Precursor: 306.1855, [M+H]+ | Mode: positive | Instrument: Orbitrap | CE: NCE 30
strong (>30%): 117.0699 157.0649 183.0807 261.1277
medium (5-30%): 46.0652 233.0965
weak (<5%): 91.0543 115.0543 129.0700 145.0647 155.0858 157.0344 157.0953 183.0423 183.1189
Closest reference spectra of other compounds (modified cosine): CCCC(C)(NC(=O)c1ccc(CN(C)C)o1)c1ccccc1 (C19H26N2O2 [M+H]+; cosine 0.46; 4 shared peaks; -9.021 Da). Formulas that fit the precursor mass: C13H25ClFN5 (-0.1 ppm), C21H23NO (+0.8 ppm), C13H24F5NO (+1.4 ppm), C11H21F2N7O (+2.2 ppm), C13H27N3O3S (+3.0 ppm); 7 CHNOPSFCl formulas within 5 ppm. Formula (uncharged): C21H23NO. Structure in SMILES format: CN(C)C(CCOc1cccc2ccccc12)c1ccccc1. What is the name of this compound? Dapoxetine.
